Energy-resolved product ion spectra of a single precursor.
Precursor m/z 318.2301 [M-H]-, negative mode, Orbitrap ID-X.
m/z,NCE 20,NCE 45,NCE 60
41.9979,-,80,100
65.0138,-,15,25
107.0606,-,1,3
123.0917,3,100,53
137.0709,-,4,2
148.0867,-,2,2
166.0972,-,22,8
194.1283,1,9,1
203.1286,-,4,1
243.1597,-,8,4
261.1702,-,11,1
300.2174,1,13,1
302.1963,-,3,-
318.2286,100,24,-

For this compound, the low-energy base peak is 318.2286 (C17H28N5O-) and the high-energy base peak is 41.9979 (CNO-).
- What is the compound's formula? C17H29N5O
- Connectivity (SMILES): CC1(C)CC(=NNC(=O)c2cc(C(C)(C)C)[nH]n2)CC(C)(C)N1
